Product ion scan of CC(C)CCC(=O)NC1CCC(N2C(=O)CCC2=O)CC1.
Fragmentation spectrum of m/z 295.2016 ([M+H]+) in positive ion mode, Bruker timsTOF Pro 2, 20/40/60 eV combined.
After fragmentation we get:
72.0448:6[C3H6NO+] 79.0546:8[C6H7+] 81.0702:29[C6H9+] 82.0290:2[C4H4NO+] 99.0809:2[C6H11O+] 100.0398:59[C4H6NO2+] 116.1076:6[C6H14NO+] 180.1025:20[C10H14NO2+] 197.1292:100[C10H17N2O2+] 295.2024:29[C16H27N2O3+]
Ion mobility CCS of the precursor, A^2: 174.4
